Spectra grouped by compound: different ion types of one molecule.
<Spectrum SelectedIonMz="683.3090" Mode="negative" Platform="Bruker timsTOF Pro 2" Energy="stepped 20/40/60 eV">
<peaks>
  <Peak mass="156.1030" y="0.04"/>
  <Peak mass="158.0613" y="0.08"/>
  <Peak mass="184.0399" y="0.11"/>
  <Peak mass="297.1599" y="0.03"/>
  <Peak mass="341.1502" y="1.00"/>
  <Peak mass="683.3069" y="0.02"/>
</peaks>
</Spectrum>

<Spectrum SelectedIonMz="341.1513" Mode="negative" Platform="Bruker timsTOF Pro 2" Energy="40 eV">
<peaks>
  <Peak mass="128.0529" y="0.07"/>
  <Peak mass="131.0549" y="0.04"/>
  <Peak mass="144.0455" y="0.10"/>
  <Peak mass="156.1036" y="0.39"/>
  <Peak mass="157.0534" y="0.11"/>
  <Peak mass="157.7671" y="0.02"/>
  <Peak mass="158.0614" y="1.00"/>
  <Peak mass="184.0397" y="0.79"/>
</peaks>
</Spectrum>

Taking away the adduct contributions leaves 342.1581 from 683.3090 as [2M-H]-, 342.1586 from 341.1513 as [M-H]-.
Question: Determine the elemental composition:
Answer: C19H22N2O4
Question: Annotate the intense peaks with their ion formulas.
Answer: from the [M-H]- precursor, 184.0397 C11H6NO2-; 158.0614 C10H8NO-; 157.0534 C10H7NO-; 156.1036 C8H14NO2-; 144.0455 C9H6NO-
Question: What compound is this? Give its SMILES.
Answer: O=C(O)CC1CCCN(C(=O)Cn2ccc(=O)c3ccccc32)CC1
